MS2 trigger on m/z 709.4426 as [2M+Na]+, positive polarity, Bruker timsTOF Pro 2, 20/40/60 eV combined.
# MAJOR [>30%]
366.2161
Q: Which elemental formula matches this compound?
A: C20H29N3O2
Q: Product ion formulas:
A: 366.2161 C20H29N3NaO2+
